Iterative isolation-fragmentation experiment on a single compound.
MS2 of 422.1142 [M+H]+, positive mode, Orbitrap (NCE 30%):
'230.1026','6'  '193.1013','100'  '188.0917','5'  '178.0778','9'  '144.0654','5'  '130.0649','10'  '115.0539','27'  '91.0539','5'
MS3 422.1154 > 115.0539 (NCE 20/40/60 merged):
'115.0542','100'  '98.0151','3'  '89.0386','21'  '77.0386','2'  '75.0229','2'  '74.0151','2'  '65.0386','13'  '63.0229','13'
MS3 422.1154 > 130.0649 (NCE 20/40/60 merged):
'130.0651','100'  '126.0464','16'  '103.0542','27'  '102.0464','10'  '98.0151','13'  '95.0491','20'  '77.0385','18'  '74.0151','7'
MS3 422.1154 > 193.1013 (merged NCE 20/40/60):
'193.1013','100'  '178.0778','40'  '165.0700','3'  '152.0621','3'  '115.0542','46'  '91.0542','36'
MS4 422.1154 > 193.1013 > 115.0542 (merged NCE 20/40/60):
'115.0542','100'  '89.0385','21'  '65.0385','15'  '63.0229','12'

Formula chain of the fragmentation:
C20H19F3N3O2S+ -(C11H12F3N3O2S)-> C9H7+
C20H19F3N3O2S+ -(C11H11F3N2O2S)-> C9H8N+
C20H19F3N3O2S+ -(C5H6F3N3O2S)-> C15H13+ -(C6H6)-> C9H7+
1. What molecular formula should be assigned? C20H18F3N3O2S
2. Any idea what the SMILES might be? S(=O)(=O)(c1cn(C)nc1C(F)(F)F)N1Cc2ccccc2C(c2ccccc2)C1
